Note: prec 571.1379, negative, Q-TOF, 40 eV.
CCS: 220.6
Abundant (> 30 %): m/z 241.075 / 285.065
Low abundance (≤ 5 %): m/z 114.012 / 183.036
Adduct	[2M-H]-
Neutral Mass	286.0720
Formula	C12H15ClN2O4
Fragments	285.065 C12H14ClN2O4-, 241.075 C11H14ClN2O2-, 114.012 C5H5ClN-
Groups	carboxylic acid, amide, morpholine, aryl chloride
Smiles	Cn1cc(Cl)cc1C(=O)N1CCOCC1CC(=O)O
